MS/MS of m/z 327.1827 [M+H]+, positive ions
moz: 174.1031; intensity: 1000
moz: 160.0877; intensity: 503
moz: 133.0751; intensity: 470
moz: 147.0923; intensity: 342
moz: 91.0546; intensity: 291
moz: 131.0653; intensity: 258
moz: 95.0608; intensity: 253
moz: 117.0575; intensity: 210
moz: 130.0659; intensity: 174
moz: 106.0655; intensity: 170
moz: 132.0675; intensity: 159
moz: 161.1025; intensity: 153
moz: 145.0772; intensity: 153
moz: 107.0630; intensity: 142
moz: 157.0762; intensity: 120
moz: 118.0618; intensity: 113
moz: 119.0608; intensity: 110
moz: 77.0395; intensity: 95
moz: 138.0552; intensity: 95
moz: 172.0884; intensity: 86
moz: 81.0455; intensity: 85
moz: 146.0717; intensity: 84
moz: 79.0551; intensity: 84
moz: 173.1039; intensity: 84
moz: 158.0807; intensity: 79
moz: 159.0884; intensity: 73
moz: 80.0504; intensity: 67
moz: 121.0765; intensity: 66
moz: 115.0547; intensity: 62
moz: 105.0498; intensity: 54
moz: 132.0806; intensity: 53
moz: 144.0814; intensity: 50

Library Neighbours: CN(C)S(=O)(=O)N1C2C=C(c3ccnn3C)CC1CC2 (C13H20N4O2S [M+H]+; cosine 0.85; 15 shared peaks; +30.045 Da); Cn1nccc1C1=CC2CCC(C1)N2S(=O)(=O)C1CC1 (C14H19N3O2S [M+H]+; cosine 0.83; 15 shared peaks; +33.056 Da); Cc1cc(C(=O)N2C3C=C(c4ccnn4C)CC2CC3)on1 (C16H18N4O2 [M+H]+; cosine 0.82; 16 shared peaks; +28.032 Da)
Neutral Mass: 326.1743
Candidate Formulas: C18H22N4O2 (+3.5 ppm), C10H26N6O4S (+5.5 ppm), C16H32Cl2O2 (-7.7 ppm); 31 CHNOPSFCl formulas within 10 ppm
Formula: C18H22N4O2
Fragments: 174.1031 C10H12N3+; 160.0877 C9H10N3+; 147.0923 C9H11N2+; 133.0751 C8H9N2+; 91.0546 C7H7+
Smiles: CCCc1cc(C(=O)N2C3C=C(c4ccnn4C)CC2CC3)no1
Instrument: Bruker timsTOF Pro 2
Collision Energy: 60 eV
Ccs: 185.8
